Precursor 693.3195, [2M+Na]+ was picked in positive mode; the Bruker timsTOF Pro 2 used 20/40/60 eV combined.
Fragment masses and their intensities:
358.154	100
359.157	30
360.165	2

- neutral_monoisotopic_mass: 335.1645
- Composition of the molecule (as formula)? C17H22FN3O3
